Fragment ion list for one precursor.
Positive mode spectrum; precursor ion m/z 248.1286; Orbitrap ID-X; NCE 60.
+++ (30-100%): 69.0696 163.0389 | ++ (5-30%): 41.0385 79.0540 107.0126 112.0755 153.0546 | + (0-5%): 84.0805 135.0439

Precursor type [M+H]+; M(neutral) = 248.1286 - 1.0073 = 247.1213 Da.
5 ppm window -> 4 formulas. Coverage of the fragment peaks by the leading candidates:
C7H17N7OS -0.8 ppm, 36%
C14H17NO3 +1.9 ppm, 100%
C11H18FNO4 -2.7 ppm, 36%
C12H19F2NS +2.8 ppm, 86%
The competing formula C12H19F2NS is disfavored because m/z 107.0126, explained by C14H17NO3 as C6H3O2+, is not a subformula ion of it.
Most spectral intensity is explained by C14H17NO3; it sits at +1.9 ppm with RDBE 7.
How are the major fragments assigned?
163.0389 C9H7O3+, loss of piperidine (C5H11N)
135.0439 C8H7O2+, loss of C6H11NO
112.0755 C6H10NO+, loss of C8H8O2
107.0126 C6H3O2+, loss of C8H15NO
79.0540 C6H7+, loss of C8H11NO3
69.0696 C5H9+, loss of C9H9NO3
41.0385 C3H5+, loss of C11H13NO3
Cleaved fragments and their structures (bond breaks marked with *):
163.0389 *C(=O)c1ccc2c(c1)OCCO2
135.0439 *c1ccc2c(c1)OCCO2
112.0755 *C(=O)N1CCCCC1
69.0696 *CCCCC*
It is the C14H17NO3 compound drawn as O=C(c1ccc2c(c1)OCCO2)N1CCCCC1.
